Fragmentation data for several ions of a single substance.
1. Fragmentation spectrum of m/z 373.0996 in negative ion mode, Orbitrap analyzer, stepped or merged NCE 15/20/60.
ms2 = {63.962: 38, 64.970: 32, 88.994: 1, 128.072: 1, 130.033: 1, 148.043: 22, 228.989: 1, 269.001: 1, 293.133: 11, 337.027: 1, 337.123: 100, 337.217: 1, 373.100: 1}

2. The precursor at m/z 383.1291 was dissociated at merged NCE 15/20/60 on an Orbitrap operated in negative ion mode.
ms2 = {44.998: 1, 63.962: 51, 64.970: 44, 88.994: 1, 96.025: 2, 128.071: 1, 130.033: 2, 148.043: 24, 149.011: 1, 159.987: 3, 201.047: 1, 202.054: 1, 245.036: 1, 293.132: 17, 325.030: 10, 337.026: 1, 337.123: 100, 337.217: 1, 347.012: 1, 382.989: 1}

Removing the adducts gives 338.1302 from 373.0996 as [M+Cl]-, 338.1309 from 383.1291 as [M+HCOO]-.
Q: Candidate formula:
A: C16H22N2O4S
Q: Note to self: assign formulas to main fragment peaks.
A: from the [M+Cl]- precursor, 337.123 C16H21N2O4S-; 293.133 C15H21N2O2S-; 148.043 C5H10NO2S-; 64.970 HO2S-; 63.962 O2S-
Q: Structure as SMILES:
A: O=C(O)C1CCCN(S(=O)(=O)N(Cc2ccccc2)C2CC2)C1
